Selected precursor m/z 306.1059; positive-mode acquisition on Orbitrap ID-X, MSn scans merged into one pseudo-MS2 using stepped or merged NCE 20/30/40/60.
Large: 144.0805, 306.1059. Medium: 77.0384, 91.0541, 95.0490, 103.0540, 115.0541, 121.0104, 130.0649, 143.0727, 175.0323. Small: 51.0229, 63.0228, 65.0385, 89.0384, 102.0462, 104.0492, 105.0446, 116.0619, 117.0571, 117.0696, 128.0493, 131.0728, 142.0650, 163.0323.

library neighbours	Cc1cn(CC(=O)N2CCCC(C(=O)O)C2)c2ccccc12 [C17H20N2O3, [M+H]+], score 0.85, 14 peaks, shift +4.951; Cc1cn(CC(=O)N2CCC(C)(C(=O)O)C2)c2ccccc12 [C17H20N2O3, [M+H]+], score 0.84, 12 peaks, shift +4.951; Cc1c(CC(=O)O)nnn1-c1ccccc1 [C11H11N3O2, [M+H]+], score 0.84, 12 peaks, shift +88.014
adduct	[M+H]+
neutral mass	305.0987
candidate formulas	C18H15N3S (-0.1 ppm), C10H16F5N3S (+0.4 ppm), C8H20ClN3O7 (-1.2 ppm), C9H15N5O7 (+4.8 ppm); 22 CHNOPSFCl formulas within 5 ppm
formula	C18H15N3S
smiles	Cc1cc2ccccc2n1Cc1nnc(-c2ccccc2)s1
